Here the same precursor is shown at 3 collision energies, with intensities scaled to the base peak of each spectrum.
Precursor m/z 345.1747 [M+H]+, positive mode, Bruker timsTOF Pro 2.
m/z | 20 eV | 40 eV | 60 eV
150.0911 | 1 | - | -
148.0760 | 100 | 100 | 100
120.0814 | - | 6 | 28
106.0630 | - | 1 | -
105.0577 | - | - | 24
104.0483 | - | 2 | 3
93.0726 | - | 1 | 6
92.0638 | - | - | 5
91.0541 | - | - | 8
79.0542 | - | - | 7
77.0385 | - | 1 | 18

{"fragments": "148.0760 C9H10NO+; 120.0814 C8H10N+; 105.0577 C7H7N+; 77.0385 C6H5+", "formula": "C18H24N4OS", "smiles": "C1CN(C(=O)c2ccc(N(C)C)cc2)CCN1Cc1cnc(C)s1"}
